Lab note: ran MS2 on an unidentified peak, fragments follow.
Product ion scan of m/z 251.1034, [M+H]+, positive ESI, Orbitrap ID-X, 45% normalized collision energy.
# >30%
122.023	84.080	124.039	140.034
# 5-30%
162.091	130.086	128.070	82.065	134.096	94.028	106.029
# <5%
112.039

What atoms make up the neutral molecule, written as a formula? C12H14N2O4. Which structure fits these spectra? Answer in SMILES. O=C(O)C1CCCCN1C(=O)c1ccc(=O)[nH]c1.
